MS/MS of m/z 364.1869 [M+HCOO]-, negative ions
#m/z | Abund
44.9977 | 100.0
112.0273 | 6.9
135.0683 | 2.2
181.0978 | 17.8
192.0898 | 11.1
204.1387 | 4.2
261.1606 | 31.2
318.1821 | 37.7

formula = C17H25N3O3
fragments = 318.1821 C17H24N3O3-, 261.1606 C15H21N2O2-, 181.0978 C9H13N2O2-
smiles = CCc1cc(C(=O)N(CC(=O)NC)CC2CCC2)cn(C)c1=O
instrument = Orbitrap ID-X
collision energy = NCE 15/20/60 merged
